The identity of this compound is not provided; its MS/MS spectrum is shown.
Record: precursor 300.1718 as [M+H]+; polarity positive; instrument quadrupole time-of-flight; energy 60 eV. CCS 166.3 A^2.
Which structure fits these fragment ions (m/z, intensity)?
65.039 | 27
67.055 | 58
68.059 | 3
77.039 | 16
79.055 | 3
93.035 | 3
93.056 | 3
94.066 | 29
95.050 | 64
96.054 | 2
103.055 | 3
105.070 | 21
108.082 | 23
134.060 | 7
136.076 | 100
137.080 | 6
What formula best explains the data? C17H21N3O2
Which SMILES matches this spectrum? Cc1nc2c(o1)CCCC2NCc1ccc(CC(N)=O)cc1
